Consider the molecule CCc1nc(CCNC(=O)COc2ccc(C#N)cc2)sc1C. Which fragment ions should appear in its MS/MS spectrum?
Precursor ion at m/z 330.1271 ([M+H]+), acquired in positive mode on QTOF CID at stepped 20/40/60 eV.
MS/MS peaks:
#Product m/z	Rel. Int.	Ion
154.069	100	C8H12NS+
330.128	38	C17H20N3O2S+
139.045	14	C7H9NS+
156.066	5
138.038	4	C7H8NS+
152.053	2	C8H10NS+
101.042	2
